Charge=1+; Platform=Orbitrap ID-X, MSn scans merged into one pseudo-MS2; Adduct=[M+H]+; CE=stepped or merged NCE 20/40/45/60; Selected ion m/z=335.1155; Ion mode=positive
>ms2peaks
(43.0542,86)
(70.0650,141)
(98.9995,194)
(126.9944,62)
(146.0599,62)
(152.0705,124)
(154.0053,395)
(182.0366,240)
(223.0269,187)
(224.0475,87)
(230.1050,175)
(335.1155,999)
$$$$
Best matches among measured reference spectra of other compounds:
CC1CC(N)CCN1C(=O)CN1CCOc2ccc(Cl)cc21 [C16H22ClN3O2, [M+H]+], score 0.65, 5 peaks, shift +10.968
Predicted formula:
C17H19ClN2O3
Annotate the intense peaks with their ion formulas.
230.1050 C13H14N2O2+; 223.0269 C10H8ClN2O2+; 182.0366 C9H9ClNO+; 154.0053 C7H5ClNO+; 152.0705 C8H10NO2+; 126.9944 C6H4ClO+; 98.9995 C5H4Cl+; 43.0542 C3H7+
Total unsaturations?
9
Suggested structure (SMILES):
Cc1nc(C(C)C)oc1C(=O)N1CC(C)Oc2c(Cl)cccc21
